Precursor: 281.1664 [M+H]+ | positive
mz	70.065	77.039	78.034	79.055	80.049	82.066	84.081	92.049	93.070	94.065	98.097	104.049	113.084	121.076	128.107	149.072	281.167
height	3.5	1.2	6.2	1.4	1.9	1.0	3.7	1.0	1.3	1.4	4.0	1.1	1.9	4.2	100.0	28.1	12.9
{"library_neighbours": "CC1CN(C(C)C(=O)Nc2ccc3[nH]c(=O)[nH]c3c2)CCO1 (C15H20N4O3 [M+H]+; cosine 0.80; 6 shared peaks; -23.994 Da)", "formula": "C15H21FN2O2", "precursor_ion": "C15H22FN2O2+", "fragments": "128.107 C7H14NO+, 121.076 C7H9N2+, 78.034 C5H4N+", "smiles": "Cc1ccc(NC(=O)C(C)N2CCOC(C)C2)cc1F", "instrument": "Bruker timsTOF Pro 2", "collision_energy": "stepped 20/40/60 eV", "ccs": "169.3"}
